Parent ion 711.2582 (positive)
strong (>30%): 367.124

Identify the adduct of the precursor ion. [2M+Na]+
Write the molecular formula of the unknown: C19H18F2N2O2
What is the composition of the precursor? C38H36F4N4NaO4+
Which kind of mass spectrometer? Bruker timsTOF Pro 2
CE: 60 eV
CCS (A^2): 258.5
